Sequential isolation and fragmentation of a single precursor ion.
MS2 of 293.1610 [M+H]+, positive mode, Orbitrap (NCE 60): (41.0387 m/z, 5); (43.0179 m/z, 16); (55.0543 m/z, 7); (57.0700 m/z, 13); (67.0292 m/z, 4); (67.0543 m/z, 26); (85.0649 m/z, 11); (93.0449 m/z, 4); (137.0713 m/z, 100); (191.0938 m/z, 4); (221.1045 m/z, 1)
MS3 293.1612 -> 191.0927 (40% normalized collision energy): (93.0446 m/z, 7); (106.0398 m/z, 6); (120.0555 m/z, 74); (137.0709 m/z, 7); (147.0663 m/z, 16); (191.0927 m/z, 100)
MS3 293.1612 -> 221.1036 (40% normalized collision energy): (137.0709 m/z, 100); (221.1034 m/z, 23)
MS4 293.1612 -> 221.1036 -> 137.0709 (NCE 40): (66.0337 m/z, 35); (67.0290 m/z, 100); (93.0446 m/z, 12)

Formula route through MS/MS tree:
C14H21N4O3+ -(C5H10O2)-> C9H11N4O+
C14H21N4O3+ -(C4H8O)-> C10H13N4O2+
Which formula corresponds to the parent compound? C14H20N4O3
Structure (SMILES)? O=C(NCC1CCCO1)c1cc(N2CCOCC2)ncn1
